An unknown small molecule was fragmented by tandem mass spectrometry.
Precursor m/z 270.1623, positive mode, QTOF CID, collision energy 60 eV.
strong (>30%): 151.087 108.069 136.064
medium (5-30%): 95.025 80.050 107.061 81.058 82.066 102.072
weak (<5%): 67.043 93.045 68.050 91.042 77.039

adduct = [M+H]+
fragments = 136.064 C7H8N2O+, 108.069 C6H8N2+, 102.072 C5H9FN+, 82.066 C5H8N+, 81.058 C5H7N+, 68.050 C4H6N+, 67.043 C4H5N+
formula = C13H20FN3O2
rdbe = 5
smiles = CC(C)(C)c1cc(C(=O)N2CC(F)CC2CO)[nH]n1
